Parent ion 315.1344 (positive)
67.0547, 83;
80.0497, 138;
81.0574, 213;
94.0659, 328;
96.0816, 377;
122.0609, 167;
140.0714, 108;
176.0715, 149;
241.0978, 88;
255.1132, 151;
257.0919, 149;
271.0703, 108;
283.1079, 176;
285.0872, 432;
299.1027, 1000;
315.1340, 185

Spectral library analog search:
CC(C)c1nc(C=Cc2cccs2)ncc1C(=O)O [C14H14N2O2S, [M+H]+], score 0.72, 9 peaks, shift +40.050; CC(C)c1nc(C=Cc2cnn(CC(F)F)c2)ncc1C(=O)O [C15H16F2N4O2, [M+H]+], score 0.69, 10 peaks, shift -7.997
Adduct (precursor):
[M+H]+
Candidate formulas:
C10H18N8O2S (-0.7 ppm), C17H18N2O4 (+1.5 ppm), C14H25ClF2OS (-3.7 ppm), C11H27N2O2PS2 (+6.3 ppm), C12H24F2N2OS2 (-8.6 ppm); 47 CHNOPSFCl formulas within 10 ppm
What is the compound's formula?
C17H18N2O4
Assign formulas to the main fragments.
299.1027 C16H15N2O4+, 285.0872 C15H13N2O4+, 283.1079 C16H15N2O3+, 255.1132 C15H15N2O2+, 176.0715 C10H10NO2+
Neutral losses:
CH4O (methanol) to 283.1079
Calc. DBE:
10
functional_groups:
carboxylic acid, phenol, methoxy, benzene ring, pyrimidine
Annotated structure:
COc1ccc(C=Cc2ncc(C(=O)O)c(C(C)C)n2)cc1O
Name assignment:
2-[2-(3-hydroxy-4-methoxyphenyl)ethenyl]-4-(propan-2-yl)pyrimidine-5-carboxylic acid
Instrument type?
Bruker timsTOF Pro 2
CE:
40 eV
CCS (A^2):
183.2
